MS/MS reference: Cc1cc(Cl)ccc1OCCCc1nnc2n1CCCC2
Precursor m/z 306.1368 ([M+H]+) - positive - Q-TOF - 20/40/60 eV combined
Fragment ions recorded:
95.0610 3
97.0645 3
110.0719 3
122.0719 14
136.0876 44
137.0954 69
150.1032 3
164.1190 18
306.1379 100
Ion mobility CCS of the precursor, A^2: 175.3
